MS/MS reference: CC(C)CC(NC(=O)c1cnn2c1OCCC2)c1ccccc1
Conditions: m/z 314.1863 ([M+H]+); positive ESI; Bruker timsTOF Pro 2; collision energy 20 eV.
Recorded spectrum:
91.0545 : 18 = C7H7+, 105.0701 : 20 = C8H9+, 147.1175 : 8 = C11H15+, 151.0507 : 7 = C7H7N2O2+, 168.0772 : 100 = C7H10N3O2+, 314.1868 : 42 = C18H24N3O2+
